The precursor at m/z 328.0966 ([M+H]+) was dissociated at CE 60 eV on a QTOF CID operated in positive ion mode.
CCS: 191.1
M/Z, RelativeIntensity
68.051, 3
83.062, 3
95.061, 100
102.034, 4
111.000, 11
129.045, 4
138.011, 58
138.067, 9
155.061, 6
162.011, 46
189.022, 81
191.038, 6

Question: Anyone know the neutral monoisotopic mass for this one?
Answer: 327.0887
Question: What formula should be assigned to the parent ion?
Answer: C16H15ClN5O+
Question: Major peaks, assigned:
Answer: 191.038 C10H8ClN2+; 189.022 C10H6ClN2+; 155.061 C10H7N2+; 138.067 C6H8N3O+; 111.000 C6H4Cl+; 95.061 C5H7N2+
Question: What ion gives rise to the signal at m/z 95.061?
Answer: C5H7N2+
Question: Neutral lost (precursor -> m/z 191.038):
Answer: C6H7N3O
Question: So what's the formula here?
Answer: C16H14ClN5O
Question: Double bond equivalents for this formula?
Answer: 12
Question: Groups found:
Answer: amide; benzene ring; pyrazole; pyrimidine; aryl chloride
Question: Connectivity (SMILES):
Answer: Clc1ccc(-c2nccc(C(=O)NCc3c[nH]nc3C)n2)cc1
Question: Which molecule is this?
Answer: 2-(4-chlorophenyl)-N-[(3-methyl-1H-pyrazol-4-yl)methyl]pyrimidine-4-carboxamide
